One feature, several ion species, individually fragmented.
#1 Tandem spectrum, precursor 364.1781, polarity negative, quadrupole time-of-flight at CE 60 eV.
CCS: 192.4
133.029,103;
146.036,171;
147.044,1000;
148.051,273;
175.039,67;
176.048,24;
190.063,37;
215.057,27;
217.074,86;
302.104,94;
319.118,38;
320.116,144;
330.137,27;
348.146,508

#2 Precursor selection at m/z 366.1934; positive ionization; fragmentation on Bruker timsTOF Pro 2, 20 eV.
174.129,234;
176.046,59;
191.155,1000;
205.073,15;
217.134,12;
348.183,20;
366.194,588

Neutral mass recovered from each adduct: 365.1854 from 364.1781 as [M-H]-; 365.1861 from 366.1934 as [M+H]+.
{"formula": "C20H23N5O2", "fragments": "from the [M+H]+ precursor, 191.155 C12H19N2+; 176.046 C8H6N3O2+; 174.129 C12H16N+", "smiles": "CN(C)c1cccc(C2CCCN2C(=O)c2cnc3c(cnn3C)c2O)c1"}
